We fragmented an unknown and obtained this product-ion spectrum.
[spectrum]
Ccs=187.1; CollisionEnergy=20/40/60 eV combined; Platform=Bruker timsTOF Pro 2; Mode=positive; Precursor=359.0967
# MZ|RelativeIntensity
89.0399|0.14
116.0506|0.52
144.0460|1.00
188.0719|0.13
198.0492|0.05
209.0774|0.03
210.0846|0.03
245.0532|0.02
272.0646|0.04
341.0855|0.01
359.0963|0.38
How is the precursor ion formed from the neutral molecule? [M+H]+
Which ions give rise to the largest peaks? 272.0646 C16H12ClFN+; 198.0492 C10H10ClFN+; 188.0719 C11H10NO2+
Determine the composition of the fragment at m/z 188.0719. C11H10NO2+
The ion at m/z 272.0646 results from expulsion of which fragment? C3H5NO2
Which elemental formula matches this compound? C19H16ClFN2O2
What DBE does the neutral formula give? 12
Predicted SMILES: N#CCc1cccc(C(=O)N2CCOC(c3ccc(F)c(Cl)c3)C2)c1
